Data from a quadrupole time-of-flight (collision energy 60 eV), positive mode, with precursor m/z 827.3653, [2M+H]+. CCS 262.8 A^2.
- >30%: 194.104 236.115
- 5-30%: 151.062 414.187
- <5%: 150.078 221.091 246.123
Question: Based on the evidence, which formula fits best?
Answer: C17H22F3N7O2
Question: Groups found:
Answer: amide, morpholine, pyrazole, trifluoromethyl
Question: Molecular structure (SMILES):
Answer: Cc1nn(CC(F)(F)F)c(C)c1C1COCCN1C(=O)c1nc2n(n1)CCCN2
